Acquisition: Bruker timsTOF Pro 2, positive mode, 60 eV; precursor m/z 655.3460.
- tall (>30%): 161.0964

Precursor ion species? [2M+H]+. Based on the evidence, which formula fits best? C17H21N5O2. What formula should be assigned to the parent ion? C34H43N10O4+. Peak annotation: 161.0964 C11H13O+. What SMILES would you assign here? CC(C)(C)c1ccc(C(=O)N2CC(n3cc(C(N)=O)nn3)C2)cc1.
